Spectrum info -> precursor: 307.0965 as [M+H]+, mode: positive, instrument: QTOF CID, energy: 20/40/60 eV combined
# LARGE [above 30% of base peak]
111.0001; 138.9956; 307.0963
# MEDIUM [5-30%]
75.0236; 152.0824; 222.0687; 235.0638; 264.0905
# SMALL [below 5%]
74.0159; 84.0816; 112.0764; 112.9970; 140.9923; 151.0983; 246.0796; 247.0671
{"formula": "C14H15ClN4O2", "name": "5-[1-(3-chlorobenzoyl)piperidin-3-yl]-1,3,4-oxadiazol-2-amine", "smiles": "Nc1nnc(C2CCCN(C(=O)c3cccc(Cl)c3)C2)o1"}
